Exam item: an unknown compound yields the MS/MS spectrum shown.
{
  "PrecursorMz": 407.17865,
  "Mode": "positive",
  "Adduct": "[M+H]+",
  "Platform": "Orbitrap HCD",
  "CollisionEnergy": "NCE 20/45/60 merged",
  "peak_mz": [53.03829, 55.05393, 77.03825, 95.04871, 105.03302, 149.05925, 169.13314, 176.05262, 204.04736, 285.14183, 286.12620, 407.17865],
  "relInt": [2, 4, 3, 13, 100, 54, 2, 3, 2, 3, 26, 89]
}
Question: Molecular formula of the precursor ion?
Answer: C24H27N2O2S+
Question: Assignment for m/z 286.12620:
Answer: C17H20NOS+
Question: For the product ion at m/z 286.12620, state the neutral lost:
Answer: C7H7NO
Question: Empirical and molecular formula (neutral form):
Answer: C24H26N2O2S
Question: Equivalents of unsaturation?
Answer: 13
Question: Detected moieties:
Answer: alcohol, benzene ring, thiazole
Question: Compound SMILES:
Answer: O=C(N=c1scc(-c2ccc(C3CCCCC3)cc2)n1CCO)c1ccccc1
